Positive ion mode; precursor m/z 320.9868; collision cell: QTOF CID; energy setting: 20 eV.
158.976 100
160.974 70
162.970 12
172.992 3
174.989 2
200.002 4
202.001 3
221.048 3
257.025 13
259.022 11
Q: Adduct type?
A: [M+H]+
Q: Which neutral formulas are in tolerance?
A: C8H4ClF2N6O2P (+1.7 ppm), C11H10Cl2N2O3S (+1.9 ppm), C7H3ClF2N8OS (-3.7 ppm), C12H2F2N4O3S (-6.4 ppm); 86 CHNOPSFCl formulas within 10 ppm
Q: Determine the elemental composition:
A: C11H10Cl2N2O3S
Q: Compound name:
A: 5-{[(2,4-dichlorophenyl)methanesulfonyl]methyl}-3-methyl-1,2,4-oxadiazole
Q: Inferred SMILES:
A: n1oc(CS(=O)(=O)Cc2ccc(Cl)cc2Cl)nc1C
